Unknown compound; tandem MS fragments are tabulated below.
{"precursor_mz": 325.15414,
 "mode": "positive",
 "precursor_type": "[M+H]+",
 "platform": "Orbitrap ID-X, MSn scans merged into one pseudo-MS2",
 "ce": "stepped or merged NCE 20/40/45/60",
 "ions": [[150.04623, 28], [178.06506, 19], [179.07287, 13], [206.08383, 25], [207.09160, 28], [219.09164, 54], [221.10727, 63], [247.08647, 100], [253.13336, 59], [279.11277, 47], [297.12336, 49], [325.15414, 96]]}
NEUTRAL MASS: 324.1474
FORMULA: C19H20N2O3
RDBE: 11
SMILES: CCOC(=O)c1cnc2c(ccc3ccccc32)c1NCCOC
